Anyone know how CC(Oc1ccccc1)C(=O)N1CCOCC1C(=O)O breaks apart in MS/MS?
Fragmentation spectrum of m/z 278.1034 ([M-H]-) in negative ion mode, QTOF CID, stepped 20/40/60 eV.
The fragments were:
s (above 30% of base peak) at m/z 93.034 [C6H5O-], 165.056.
m (5-30%) at m/z 71.016, 278.107.
